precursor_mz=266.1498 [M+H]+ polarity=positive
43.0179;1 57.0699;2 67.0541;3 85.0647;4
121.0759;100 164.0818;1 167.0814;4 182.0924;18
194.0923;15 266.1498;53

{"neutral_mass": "265.1426", "formula": "C13H19N3O3", "rdbe": "6", "smiles": "c1cnn2c1CCCC2C(=O)NOC1CCOCC1", "instrument": "Orbitrap ID-X", "collision_energy": "NCE 20%"}
